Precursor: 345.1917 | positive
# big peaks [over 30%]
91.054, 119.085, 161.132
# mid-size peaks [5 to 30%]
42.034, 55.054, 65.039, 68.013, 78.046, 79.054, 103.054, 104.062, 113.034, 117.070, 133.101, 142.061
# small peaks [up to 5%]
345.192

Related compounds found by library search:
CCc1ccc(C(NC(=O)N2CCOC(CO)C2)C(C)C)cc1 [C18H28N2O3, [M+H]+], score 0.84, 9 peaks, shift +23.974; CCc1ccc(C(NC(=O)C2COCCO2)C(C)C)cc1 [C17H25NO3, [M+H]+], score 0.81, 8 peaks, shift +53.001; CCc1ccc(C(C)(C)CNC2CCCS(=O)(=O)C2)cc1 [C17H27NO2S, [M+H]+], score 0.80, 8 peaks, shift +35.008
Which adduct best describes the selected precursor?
[M+H]+
Computed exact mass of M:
344.1848
Anyone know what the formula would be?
C18H24N4O3
Indicative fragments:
91.054 = benzyl/tropylium
Which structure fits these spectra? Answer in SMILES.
CCc1ccc(C(NC(=O)N2CC3(C2)NC(=O)NC3=O)C(C)C)cc1
Which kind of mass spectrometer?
Orbitrap ID-X, MSn scans merged into one pseudo-MS2
Energy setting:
merged NCE 15/20/40/60
